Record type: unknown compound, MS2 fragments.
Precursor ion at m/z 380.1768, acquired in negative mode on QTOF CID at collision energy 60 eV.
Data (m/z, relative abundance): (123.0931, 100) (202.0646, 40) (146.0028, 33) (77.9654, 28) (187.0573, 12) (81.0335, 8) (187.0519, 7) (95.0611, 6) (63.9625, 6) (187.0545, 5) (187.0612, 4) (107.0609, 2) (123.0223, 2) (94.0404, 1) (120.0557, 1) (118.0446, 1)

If [M-H]- is correct, the neutral compound is 380.1768 + 1.0073 = 381.1841 Da.
Candidates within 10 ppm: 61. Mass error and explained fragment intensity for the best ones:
C17H27N5O3S +1.6 ppm, 100%
C15H32N3O4PS -2.7 ppm, 97%
C16H32ClN3O3S -3.2 ppm, 95%
C11H28N9O2PS +4.3 ppm, 100%
Candidate C17H27N5O3S preferred (+1.6 ppm, RDBE 7); candidates such as C11H28N9O2PS achieve the same coverage only with more heteroatom kinds.
Proposed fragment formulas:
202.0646 C7H12N3O2S-, loss of C10H14N2O
146.0028 C3H4N3O2S-, loss of C14H22N2O
123.0931 C7H11N2-, loss of C10H15N3O3S
95.0611 C5H7N2-, loss of C12H19N3O3S
81.0335 C5H5O-, loss of C12H21N5O2S
77.9654 NO2S-, loss of C17H26N4O
63.9625 O2S-, loss of C17H26N5O
Fragment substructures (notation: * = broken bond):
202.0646 *NS(=O)(=O)c1cn(CC(C)C)cn1
146.0028 *NS(=O)(=O)c1cn(*)cn1
123.0931 *c1cn(CC(C)C)cn1
95.0611 *c1cnn(CC)c1
Note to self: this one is CCn1cc(C2OCCCC2NS(=O)(=O)c2cn(CC(C)C)cn2)cn1, C17H27N5O3S.
